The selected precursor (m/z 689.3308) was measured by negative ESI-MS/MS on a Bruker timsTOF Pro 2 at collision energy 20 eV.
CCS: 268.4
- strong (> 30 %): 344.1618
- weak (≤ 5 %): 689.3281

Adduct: [2M-H]-
Formula: C18H23N3O4
Fragments: 344.1618 C18H22N3O4-
